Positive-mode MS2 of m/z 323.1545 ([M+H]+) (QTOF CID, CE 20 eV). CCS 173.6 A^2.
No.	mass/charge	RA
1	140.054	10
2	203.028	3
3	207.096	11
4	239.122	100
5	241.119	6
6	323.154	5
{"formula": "C15H22N4O2S", "rdbe": "7", "groups": "methoxy; tertiary amine; pyrrolidine; thiazole", "smiles": "COC1CC(c2nc(C)no2)N(Cc2csc(C(C)C)n2)C1"}
